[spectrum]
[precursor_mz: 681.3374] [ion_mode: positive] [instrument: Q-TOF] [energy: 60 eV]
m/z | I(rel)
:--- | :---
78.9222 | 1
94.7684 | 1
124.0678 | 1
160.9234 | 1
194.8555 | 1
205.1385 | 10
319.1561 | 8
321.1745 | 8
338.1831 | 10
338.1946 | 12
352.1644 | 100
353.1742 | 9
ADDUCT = [2M+Na]+
NEUTRAL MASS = 329.1739
FORMULA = C18H23N3O3
